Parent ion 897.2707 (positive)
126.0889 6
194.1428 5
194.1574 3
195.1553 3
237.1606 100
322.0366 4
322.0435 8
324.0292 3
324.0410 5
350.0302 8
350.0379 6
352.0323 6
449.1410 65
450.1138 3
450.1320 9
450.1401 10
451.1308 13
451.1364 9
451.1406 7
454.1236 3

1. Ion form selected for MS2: [2M+H]+
2. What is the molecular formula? C23H26Cl2N2O3
3. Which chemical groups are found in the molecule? amide, benzene ring, piperidine, furan, aryl chloride
4. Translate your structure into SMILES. O=C(c1ccc(-c2cccc(Cl)c2Cl)o1)N1CCC(C(=O)N2CCCCCC2)CC1
5. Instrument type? Bruker timsTOF Pro 2
6. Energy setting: 60 eV
7. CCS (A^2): 285.8
